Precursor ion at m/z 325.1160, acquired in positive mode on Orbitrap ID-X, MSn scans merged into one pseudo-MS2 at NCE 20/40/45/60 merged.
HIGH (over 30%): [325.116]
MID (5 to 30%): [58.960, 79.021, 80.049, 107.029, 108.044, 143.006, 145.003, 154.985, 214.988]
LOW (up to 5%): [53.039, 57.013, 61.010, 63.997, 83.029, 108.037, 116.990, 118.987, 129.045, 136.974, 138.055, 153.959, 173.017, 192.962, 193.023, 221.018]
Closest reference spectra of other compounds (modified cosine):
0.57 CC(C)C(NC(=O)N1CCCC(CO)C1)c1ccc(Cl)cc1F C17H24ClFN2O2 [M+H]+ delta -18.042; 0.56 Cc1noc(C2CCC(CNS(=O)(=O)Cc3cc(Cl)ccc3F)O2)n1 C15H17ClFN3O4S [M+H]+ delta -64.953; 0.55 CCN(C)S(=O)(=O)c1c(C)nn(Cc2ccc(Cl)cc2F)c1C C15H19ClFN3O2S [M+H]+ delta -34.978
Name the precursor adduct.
[M+Na]+
Suggest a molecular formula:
C16H18N2O4
Key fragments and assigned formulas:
138.055 C7H8NO2+; 108.044 C6H6NO+; 80.049 C5H6N+
Count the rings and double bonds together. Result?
9
Substructure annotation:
amide; furan
Resolved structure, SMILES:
O=C(NC1CCCCC1NC(=O)c1ccco1)c1ccco1
